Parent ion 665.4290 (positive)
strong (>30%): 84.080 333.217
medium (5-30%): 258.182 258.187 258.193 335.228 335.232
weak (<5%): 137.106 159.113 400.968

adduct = [2M+H]+
neutral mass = 332.2100
formula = C19H28N2O3
smiles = CCCCc1ccc(CC(=O)N2CCC(C)(NCC(=O)O)C2)cc1
name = 2-({1-[2-(4-butylphenyl)acetyl]-3-methylpyrrolidin-3-yl}amino)acetic acid
instrument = Bruker timsTOF Pro 2
collision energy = 40 eV
ccs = 256.4
